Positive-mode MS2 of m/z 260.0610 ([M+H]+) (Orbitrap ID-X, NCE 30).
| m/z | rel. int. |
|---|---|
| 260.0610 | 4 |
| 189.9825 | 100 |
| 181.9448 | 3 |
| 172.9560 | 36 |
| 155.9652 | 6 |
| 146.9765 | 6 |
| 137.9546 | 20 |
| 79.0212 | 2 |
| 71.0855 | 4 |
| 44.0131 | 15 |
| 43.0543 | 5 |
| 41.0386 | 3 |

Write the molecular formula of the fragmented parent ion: C12H16Cl2NO+. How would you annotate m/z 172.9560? C7H3Cl2O+. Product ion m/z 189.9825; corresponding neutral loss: C5H10. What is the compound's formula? C12H15Cl2NO. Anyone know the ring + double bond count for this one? 5. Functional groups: amide, benzene ring, aryl chloride. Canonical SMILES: CCCC(C)NC(=O)c1ccc(Cl)c(Cl)c1.
